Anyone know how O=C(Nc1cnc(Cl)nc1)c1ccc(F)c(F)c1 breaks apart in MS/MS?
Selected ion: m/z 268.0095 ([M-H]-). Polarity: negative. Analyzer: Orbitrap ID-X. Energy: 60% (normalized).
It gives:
strong (>30%): 93.0141 113.0204
medium (5-30%): 41.9981 73.0079
weak (<5%): 65.9981 90.0093 128.9857 157.0102
